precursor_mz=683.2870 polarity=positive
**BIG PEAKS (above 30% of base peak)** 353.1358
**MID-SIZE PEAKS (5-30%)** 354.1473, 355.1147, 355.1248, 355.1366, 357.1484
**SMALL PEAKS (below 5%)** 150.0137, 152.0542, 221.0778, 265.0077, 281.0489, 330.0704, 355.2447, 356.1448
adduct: [2M+Na]+
formula: C19H23ClN2O
instrument: Bruker timsTOF Pro 2
collision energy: 60 eV
ccs: 249.9
